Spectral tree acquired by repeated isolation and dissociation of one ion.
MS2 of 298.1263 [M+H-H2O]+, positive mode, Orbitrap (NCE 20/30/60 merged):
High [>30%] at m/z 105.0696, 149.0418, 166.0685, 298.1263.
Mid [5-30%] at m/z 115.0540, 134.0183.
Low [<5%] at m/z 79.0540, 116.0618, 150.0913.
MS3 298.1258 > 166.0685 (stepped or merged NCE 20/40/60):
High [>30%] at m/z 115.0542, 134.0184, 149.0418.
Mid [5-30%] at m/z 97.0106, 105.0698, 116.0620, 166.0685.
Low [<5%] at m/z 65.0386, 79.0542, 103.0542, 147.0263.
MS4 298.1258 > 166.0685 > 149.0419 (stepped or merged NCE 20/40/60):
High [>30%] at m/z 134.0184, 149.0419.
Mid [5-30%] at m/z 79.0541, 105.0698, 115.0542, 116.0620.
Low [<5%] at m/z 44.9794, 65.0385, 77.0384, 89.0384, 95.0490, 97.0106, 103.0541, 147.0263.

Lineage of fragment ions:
C18H20NOS+ -(C9H8O)-> C9H12NS+ -(H3N)-> C9H9S+
So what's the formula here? C18H21NO2S
Proposed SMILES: Cc1cccc(CC(=O)NCC2(O)CCCc3sccc32)c1
